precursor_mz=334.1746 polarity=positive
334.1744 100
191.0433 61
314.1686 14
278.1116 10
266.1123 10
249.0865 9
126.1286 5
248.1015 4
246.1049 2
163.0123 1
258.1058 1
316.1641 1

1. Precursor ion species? [M+H]+
2. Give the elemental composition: C15H22F3N3O2
3. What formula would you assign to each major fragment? 314.1686 C15H22F2N3O2+; 278.1116 C11H15F3N3O2+; 266.1123 C10H15F3N3O2+; 249.0865 C10H12F3N2O2+; 191.0433 C7H6F3N2O+
4. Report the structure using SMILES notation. C1COC(C(C)C)CN(C(=O)c2cn(CC)nc2C(F)(F)F)C1
5. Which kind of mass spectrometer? Bruker timsTOF Pro 2
6. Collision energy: 20 eV
7. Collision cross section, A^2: 171.6
